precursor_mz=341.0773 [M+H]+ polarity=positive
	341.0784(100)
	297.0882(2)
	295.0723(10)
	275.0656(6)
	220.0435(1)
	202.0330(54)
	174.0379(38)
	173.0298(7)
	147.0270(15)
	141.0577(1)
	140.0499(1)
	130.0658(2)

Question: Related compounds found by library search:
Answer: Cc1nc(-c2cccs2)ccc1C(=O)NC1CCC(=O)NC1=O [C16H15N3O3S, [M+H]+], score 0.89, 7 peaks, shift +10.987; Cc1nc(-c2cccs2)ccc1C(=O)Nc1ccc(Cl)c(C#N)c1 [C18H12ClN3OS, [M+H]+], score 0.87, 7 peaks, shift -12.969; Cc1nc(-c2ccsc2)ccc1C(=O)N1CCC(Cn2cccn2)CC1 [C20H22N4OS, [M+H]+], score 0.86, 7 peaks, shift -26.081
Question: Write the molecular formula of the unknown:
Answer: C15H14F2N2O3S
Question: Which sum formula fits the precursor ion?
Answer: C15H15F2N2O3S+
Question: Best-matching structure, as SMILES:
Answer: Cc1nc(-c2cccs2)ccc1C(=O)NC(CC(F)F)C(=O)O
Question: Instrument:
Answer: Bruker timsTOF Pro 2
Question: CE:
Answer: 20/40/60 eV combined
Question: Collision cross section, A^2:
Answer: 177.8
